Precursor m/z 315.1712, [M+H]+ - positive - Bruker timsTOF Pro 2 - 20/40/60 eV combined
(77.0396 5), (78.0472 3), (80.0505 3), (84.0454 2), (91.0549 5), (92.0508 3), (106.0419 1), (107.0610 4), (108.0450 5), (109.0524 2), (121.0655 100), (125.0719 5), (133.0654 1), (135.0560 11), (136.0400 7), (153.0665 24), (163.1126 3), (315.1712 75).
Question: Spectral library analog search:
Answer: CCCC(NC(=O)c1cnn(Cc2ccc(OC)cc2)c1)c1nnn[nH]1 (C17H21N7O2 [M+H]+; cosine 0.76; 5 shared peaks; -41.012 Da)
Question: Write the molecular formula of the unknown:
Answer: C18H22N2O3
Question: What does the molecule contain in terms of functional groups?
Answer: amide; methoxy; benzene ring; pyridine
Question: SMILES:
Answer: COc1ccc(CCC(C)NC(=O)c2cc(C)nc(O)c2)cc1
